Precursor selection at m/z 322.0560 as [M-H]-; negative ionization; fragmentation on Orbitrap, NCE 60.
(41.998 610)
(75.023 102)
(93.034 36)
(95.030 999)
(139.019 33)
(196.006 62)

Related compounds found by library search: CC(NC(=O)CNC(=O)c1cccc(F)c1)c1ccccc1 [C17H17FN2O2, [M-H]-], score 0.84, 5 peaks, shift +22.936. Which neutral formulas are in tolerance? C15H14FNO4S (+1.6 ppm), C13H16F3NOS2 (+2.3 ppm), C10H15ClFN5O2S (+4.3 ppm), C12H13ClF3N3O2 (-4.8 ppm); 35 CHNOPSFCl formulas within 5 ppm. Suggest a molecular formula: C15H14FNO4S. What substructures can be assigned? sulfonamide; carbamate; benzene ring; aryl fluoride. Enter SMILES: Cc1ccc(S(=O)(=O)NC(=O)OCc2ccccc2F)cc1.
